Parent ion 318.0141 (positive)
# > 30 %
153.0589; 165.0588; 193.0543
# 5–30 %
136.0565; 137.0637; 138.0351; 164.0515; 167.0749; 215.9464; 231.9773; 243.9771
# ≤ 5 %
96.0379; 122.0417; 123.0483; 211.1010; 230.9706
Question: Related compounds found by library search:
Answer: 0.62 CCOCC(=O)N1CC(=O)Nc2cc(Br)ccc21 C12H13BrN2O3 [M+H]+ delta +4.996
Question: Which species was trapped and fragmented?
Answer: [M+H]+
Question: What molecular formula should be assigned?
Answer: C12H13BrFNO3
Question: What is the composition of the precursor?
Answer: C12H14BrFNO3+
Question: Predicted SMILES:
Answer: CCOCC(=O)N1CCOc2cc(F)c(Br)cc21
Question: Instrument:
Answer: Bruker timsTOF Pro 2
Question: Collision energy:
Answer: 40 eV
Question: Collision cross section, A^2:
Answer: 160.7
